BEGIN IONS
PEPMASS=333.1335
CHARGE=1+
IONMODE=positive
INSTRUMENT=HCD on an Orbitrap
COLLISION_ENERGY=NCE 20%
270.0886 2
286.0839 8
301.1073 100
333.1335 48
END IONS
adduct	[M+H]+
candidate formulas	C18H20O6 (+0.7 ppm), C11H26ClN2O5P (-1.7 ppm), C12H26Cl2N2O4 (-2.2 ppm), C15H12N10 (+4.8 ppm); 35 CHNOPSFCl formulas within 5 ppm
formula	C18H20O6
groups	ester, methoxy, benzene ring
smiles	COC(=O)c1ccc(OC)c(-c2c(OC)cc(OC)cc2OC)c1
